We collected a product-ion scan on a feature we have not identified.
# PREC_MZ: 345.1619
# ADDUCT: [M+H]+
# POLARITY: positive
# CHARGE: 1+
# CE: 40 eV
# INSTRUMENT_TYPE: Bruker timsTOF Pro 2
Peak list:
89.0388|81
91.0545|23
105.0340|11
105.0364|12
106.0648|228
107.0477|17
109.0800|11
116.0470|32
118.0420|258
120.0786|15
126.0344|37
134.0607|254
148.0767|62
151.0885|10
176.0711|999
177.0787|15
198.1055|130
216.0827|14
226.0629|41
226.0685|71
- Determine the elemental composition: C19H21FN2O3
- Inferred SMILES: CC(=O)NCc1ccc(C(=O)Nc2cc(F)ccc2OC(C)C)cc1
- Identify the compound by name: 4-(acetamidomethyl)-N-[5-fluoro-2-(propan-2-yloxy)phenyl]benzamide
